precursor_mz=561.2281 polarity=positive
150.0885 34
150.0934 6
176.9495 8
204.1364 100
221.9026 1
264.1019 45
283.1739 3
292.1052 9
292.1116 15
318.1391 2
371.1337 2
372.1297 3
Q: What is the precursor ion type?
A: [2M+Na]+
Q: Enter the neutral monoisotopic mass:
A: 269.1198
Q: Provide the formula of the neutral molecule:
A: C12H19N3O2S
Q: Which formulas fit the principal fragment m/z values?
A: 150.0885 C7H13NNaO+
Q: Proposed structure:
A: CCc1nnsc1C(=O)N(CC)CC1CCOC1
Q: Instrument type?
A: Bruker timsTOF Pro 2
Q: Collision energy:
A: 40 eV
Q: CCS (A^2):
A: 225.0
